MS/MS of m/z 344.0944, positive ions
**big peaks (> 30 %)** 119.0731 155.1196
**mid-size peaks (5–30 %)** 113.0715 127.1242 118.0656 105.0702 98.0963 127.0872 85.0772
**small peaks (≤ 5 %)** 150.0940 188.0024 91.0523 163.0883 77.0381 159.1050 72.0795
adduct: [M+H]+
neutral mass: 343.0854
candidate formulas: C18H15ClFN3O (-4.8 ppm), C15H19Cl2N3O2 (+4.9 ppm), C19H15F2NOS (+8.4 ppm), C12H23FNO3PS2 (+8.8 ppm); 84 CHNOPSFCl formulas within 10 ppm
formula: C15H19Cl2N3O2
fragments: 155.1196 C8H15N2O+, 119.0731 C8H9N+, 113.0715 C5H9N2O+
smiles: c1cc(Cl)cc(NC(=O)CN(CCC)C2CCNC2=O)c1Cl
instrument: Bruker timsTOF Pro 2
collision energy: 40 eV
ccs: 255.4
